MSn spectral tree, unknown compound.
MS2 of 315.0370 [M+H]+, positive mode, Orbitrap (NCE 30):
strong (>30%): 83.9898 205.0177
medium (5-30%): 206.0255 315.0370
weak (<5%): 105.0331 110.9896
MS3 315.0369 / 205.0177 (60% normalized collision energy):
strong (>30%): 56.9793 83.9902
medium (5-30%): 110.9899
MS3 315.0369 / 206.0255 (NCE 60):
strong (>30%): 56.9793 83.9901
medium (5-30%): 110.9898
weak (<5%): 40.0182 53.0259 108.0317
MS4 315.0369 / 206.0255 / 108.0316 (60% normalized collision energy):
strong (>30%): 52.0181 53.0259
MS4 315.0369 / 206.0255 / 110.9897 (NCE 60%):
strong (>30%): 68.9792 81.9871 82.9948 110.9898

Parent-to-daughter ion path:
C14H11N4OS2+, minus C6H6S gives C8H5N4OS+
C14H11N4OS2+, minus C6H5S gives C8H6N4OS+
MolecularFormula: C14H10N4OS2. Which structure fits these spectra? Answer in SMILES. c1ccc(SCc2nnc3sc(-c4ccco4)nn23)cc1.
